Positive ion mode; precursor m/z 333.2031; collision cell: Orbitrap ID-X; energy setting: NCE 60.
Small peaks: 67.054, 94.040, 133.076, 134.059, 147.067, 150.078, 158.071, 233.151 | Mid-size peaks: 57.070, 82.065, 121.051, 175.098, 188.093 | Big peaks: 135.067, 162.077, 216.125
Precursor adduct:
[M+H]+
Neutral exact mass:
332.1961
Precursor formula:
C16H25N6O2+
Assign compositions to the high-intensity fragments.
216.125 C11H14N5+, 188.093 C9H10N5+, 175.098 C9H11N4+, 162.077 C7H8N5+, 135.067 C6H7N4+, 121.051 C5H5N4+, 82.065 C5H8N+, 57.070 C4H9+
Which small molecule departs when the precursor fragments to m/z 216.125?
C5H11NO2
What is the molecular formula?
C16H24N6O2
Output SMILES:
Cc1nnc2c(N3CCC(NC(=O)OC(C)(C)C)CC3)nccn12
